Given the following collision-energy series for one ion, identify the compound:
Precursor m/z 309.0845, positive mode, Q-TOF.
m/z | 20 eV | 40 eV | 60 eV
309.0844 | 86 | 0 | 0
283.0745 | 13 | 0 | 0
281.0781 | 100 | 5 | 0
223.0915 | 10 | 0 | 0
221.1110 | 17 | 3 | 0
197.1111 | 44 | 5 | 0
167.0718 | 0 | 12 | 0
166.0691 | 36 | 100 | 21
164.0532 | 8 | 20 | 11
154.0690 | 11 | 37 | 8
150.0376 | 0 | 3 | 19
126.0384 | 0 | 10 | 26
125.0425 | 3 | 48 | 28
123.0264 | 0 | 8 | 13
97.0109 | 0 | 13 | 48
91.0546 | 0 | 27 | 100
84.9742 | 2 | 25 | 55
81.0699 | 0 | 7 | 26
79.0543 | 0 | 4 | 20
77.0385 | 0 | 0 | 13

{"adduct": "[M+H]+", "formula": "C13H16N4OS2", "smiles": "C1CCc2sc(C)nc2C1CN(C)C(=O)c1csnn1"}
